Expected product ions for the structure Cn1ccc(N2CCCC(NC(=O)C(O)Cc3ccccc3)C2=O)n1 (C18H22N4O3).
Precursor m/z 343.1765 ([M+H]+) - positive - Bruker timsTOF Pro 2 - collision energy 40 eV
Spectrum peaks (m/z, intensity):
70.0659 : 2; 98.0721 : 9; 103.0548 : 5; 108.0564 : 3; 110.0721 : 2; 121.0650 : 2; 150.1032 : 100; 177.1140 : 39; 178.0979 : 9; 195.1249 : 7
CCS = 180.2
